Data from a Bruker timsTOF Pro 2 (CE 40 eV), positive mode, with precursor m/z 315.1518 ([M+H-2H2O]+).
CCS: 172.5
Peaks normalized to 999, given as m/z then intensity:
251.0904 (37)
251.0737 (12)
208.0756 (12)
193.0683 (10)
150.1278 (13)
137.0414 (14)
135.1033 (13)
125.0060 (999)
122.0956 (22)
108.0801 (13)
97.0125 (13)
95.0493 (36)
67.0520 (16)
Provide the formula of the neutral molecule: C18H26N2O3S
Major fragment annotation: 125.0060 C6H5OS+, 95.0493 C6H7O+
Loss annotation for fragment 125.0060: C12H18N2
Compound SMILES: COC(C)(C(=O)N1CCC(NC(=O)c2ccc(C)s2)CC1)C1CC1
